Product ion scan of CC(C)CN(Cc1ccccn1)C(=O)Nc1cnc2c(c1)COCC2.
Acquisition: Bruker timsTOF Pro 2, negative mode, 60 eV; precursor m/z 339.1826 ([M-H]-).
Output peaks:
78.0357 (8, C5H4N-), 104.0506 (52, C7H6N-), 119.0607 (100, C7H7N2-), 134.0611 (32, C8H8NO-), 145.0395 (28, C8H5N2O-), 147.0552 (8, C8H7N2O-), 149.0717 (39, C8H9N2O-), 161.1083 (13, C10H13N2-)
Ion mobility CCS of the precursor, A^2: 191.6
